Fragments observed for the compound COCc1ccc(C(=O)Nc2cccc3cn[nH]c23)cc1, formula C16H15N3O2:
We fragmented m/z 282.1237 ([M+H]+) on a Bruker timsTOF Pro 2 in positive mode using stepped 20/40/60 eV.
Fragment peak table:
89.0393	55
90.0466	18
118.0418	18
121.0651	3
135.0559	4
149.0605	31
152.0630	3
165.0704	3
178.0706	5
179.0712	4
193.0869	4
194.0952	7
195.0935	4
207.0889	20
220.0880	2
221.0949	2
222.1034	100
232.0877	2
250.0980	91
282.1241	12
Ion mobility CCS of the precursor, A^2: 176.7
